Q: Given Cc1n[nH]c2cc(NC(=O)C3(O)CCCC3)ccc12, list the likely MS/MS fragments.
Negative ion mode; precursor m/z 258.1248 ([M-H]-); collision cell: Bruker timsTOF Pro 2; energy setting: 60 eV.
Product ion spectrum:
92.0499	8	C6H6N-
104.0383	12
116.0502	4	C8H6N-
118.0657	100
131.0490	36
145.0626	5	C8H7N3-
146.0730	19	C8H8N3-
